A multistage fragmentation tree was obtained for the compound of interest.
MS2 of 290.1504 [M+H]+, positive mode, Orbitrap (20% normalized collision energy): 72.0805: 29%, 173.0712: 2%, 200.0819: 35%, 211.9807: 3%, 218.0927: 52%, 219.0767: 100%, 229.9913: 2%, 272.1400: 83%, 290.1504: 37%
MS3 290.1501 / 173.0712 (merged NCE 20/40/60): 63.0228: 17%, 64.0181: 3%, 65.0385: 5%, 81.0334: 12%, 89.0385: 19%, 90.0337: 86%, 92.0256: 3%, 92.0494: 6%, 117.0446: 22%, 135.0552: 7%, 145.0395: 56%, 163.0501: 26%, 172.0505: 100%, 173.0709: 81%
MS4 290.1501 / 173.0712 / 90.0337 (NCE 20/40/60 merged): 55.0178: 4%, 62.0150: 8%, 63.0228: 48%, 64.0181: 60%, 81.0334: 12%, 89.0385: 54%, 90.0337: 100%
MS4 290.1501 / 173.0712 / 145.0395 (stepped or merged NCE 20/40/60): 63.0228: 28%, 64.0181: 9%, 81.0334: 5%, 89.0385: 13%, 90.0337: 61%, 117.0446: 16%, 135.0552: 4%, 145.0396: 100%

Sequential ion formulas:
C15H20N3O3+, minus C5H11NO2 gives C10H9N2O+, minus C2H4 gives C8H5N2O+
{"formula": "C15H19N3O3", "smiles": "CCn1nc(C(=O)NC(C)(C)CO)c(=O)c2ccccc21", "name": "1-ethyl-N-(1-hydroxy-2-methylpropan-2-yl)-4-oxo-1,4-dihydrocinnoline-3-carboxamide"}
